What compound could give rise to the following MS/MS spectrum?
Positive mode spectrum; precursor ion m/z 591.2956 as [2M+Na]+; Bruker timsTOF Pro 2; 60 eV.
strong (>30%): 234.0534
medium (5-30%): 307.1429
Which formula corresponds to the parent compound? C17H20N2O2
Tentative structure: CCN(CC)C(=O)c1cc(-c2ccccc2)c(C)[nH]c1=O
Q: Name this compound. N,N-diethyl-6-methyl-2-oxo-5-phenyl-1,2-dihydropyridine-3-carboxamide
